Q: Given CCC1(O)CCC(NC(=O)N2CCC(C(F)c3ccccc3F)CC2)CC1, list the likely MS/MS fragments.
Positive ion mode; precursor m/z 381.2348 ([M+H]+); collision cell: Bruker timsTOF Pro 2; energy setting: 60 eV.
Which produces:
LARGE (above 30% of base peak): 109.0454 127.0370 147.0609 150.0721 | MEDIUM (5-30%): 81.0707 123.0622 127.0564 133.0455 135.0502 135.0618 146.0530 148.0552 153.0508 160.0680 163.0933 192.1192
